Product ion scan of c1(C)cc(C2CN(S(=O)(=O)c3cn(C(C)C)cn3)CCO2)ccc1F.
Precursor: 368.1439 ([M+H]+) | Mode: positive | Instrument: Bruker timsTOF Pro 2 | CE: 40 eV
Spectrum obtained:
130.9912[8%] = C3H3N2O2S+, 149.0644[9%], 152.0875[3%] = C9H11FN+, 157.0433[4%] = C6H9N2OS+, 162.0718[6%] = C10H9FN+, 164.0873[100%] = C10H11FN+, 173.0382[20%] = C6H9N2O2S+, 174.0344[8%], 176.0874[3%] = C11H11FN+, 195.1056[26%], 216.0809[4%]
CCS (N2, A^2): 181.9
